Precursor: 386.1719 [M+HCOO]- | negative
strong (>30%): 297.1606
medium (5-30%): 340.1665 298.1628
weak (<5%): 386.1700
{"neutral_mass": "341.1739", "candidate_formulas": "C19H23N3O3 (-0.7 ppm), C14H26F3N3OS (-3.4 ppm), C13H28ClN3O5 (+5.7 ppm), C18H28ClNO3 (-6.1 ppm), C9H21F6N7 (-7.5 ppm); 43 CHNOPSFCl formulas within 10 ppm", "formula": "C19H23N3O3", "name": "N3-[(6-methoxynaphthalen-2-yl)methyl]piperidine-1,3-dicarboxamide", "smiles": "COc1ccc2cc(CNC(=O)C3CCCN(C(N)=O)C3)ccc2c1", "instrument": "Bruker timsTOF Pro 2", "collision_energy": "20 eV", "ccs": "199.8"}
